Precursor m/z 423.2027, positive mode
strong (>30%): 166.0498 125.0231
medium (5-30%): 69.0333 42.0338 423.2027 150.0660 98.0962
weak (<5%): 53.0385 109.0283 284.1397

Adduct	[M+H]+
Formula	C23H26N4O4
Precursor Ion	C23H27N4O4+
Rdbe	13
Smiles	C1(Cn2c(C)nc3ccccc3c2=O)CCN(C(=O)c2cn(C)c(=O)cc2OC)CC1
Instrument	Orbitrap ID-X, MSn scans merged into one pseudo-MS2
Collision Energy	merged NCE 20/30/40/60
